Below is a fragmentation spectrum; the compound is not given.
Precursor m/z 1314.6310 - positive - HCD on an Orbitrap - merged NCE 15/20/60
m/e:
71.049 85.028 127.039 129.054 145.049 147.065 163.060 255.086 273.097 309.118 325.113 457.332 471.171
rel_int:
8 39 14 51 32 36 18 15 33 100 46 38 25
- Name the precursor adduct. [M+NH4]+
- Which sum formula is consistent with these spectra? C60H96O30
- Assigned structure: C12(C)CCC3(C(=O)OC4OC(COC5OC(CO)C(OC6OC(C)C(O)C(O)C6O)C(O)C5O)C(O)C(O)C4OC4OC(CO)C(O)C(O)C4O)CCC(C)(C)CC3C1=CCC1C3(C)CC(O)C(OC4OC(CO)C(O)C(O)C4O)C(C)(C(=O)O)C3CCC12C
